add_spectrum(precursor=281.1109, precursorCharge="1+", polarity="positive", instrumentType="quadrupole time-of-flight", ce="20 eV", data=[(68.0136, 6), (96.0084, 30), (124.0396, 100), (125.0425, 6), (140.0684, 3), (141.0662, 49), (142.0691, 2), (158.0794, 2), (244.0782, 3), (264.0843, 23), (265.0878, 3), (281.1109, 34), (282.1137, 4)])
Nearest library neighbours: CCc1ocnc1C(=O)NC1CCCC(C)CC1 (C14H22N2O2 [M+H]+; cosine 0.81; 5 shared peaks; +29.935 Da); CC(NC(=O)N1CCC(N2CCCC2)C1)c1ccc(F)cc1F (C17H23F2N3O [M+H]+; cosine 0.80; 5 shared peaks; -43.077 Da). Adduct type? [M+H]+. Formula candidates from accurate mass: C11H15F3N2O3 (+0.5 ppm), C15H18FO2P (+2.8 ppm), C17H13FN2O (+8.7 ppm), C12H22FO2PS (-9.3 ppm); 30 CHNOPSFCl formulas within 10 ppm. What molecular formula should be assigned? C11H15F3N2O3. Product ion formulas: 141.0662 C6H9N2O2+; 124.0396 C6H6NO2+; 96.0084 C4H2NO2+. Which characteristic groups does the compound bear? amide; alcohol; trifluoromethyl. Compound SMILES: CCc1nocc1C(=O)NC(C)(C)C(O)C(F)(F)F.
